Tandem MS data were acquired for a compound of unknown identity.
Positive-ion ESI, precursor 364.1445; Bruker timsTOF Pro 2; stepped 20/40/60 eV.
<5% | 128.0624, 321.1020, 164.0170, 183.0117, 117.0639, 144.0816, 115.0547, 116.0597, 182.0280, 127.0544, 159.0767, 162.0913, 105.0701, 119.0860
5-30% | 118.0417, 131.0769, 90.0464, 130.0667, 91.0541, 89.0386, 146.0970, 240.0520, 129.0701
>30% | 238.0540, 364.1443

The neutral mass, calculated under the [M+H]+ assumption, is 364.1445 - 1.0073 = 363.1372 Da.
Elemental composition C16H21N5O3S (+2.0 ppm, RDBE 9), picked from 85 formulas within 10 ppm.
How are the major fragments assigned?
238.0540 C11H12NO3S+, loss of C5H10N4
130.0667 C9H8N+, loss of C7H14N4O3S
91.0541 C7H7+, loss of C9H15N5O3S
90.0464 C7H6+, loss of C9H16N5O3S
89.0386 C7H5+, loss of C9H17N5O3S
Pieces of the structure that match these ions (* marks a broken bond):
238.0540 *C(=O)c1cc(S(=O)(=O)NC2CC2)ccc1C
91.0541 *c1ccc(C)c(*)c1
90.0464 *c1ccc(C)c(*)c1
89.0386 *c1ccc(C)c(*)c1
ID: Cc1ccc(S(=O)(=O)NC2CC2)cc1C(=O)N(C)Cc1nncn1C  FORMULA: C16H21N5O3S
